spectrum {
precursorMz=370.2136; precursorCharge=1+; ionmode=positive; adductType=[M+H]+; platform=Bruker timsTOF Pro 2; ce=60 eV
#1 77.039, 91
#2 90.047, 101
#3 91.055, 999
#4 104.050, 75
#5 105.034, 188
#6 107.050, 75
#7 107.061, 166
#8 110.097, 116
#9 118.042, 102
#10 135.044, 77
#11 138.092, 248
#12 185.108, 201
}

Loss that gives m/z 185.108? C9H15NO3. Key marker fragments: 105.034 = benzoyl, 91.055 = benzyl/tropylium, 77.039 = phenyl. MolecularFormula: C21H27N3O3. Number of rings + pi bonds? 10. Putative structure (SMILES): Cc1cc(C)n(Cc2ccc(C(=O)N3CCCCC3CCC(=O)O)cc2)n1.
